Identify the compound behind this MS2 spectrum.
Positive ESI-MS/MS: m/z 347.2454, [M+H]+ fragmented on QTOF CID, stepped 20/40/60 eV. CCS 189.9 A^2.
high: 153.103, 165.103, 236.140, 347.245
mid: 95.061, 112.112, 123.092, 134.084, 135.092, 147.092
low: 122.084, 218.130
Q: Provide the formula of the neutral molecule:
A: C19H30N4O2
Q: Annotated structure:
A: Cn1ccnc1C1OCCC1CNC(=O)C1CN(C2CCCCC2)C1
